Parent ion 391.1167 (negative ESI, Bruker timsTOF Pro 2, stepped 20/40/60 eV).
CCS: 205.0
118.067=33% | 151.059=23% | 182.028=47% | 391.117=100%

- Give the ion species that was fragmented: [M-H]-
- Proposed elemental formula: C19H24N2O3S2
- Major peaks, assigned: 182.028 C8H8NO2S-; 151.059 C9H11S-
- What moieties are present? amide, sulfonamide, benzene ring, thiophene
- Can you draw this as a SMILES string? CC(c1ccc(S(N)(=O)=O)cc1)N(C)C(=O)c1cc2c(s1)CCCCC2
